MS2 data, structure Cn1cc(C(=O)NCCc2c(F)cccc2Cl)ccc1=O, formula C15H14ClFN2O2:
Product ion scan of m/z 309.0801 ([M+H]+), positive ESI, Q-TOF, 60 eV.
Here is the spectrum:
109.0526 (100), 80.0495 (27), 81.0568 (14), 108.0444 (11), 81.0333 (5), 78.0333 (5), 101.0397 (5), 165.0674 (4), 91.0417 (2)
